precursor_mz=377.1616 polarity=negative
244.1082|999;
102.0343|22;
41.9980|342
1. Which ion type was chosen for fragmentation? [M-H]-
2. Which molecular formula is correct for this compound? C21H22N4O3
3. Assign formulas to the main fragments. 244.1082 C13H14N3O2-; 41.9980 CNO-
4. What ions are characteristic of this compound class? 41.9980 = cyanate
5. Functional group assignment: amide; methoxy; nitrile; benzene ring; pyridine
6. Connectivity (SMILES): c1cc(C#N)cc(OC)c1C1C(C(N)=O)=C(C)Nc2c(C)cnc(OCC)c21
7. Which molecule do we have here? Finerenone
8. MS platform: Orbitrap ID-X
9. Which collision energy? NCE 20
